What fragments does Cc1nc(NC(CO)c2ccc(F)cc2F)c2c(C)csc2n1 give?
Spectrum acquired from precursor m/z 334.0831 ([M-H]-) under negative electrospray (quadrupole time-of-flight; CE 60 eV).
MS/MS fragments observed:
strong (above 30% of base peak) | 93.014
medium (5-30%) | 250.079, 113.021 [C6H3F2-], 73.008 [C6H-], 122.007, 236.065
weak (below 5%) | 162.013 [C7H4N3S-], 81.975, 209.050, 120.025 [C7H3FN-], 188.028 [C9H6N3S-], 188.032, 156.058
CCS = 183.2
